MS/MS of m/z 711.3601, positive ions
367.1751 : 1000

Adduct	[2M+Na]+
Formula	C18H24N4O3
Fragments	367.1751 C18H24N4NaO3+
Instrument	Bruker timsTOF Pro 2
Collision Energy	40 eV
Ccs	259.2
